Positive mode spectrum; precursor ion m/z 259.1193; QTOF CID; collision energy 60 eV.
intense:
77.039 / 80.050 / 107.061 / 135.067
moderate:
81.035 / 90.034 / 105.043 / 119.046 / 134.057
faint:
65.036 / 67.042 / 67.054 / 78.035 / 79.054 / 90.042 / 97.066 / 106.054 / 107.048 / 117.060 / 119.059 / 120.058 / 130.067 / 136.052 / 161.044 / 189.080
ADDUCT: [M+H]+
DIAGNOSTIC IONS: 77.039 = phenyl
FORMULA: C13H14N4O2
GROUPS: amide; benzene ring
SMILES: O=C(Nc1ccc2[nH]nnc2c1)C1CC2CCC1O2
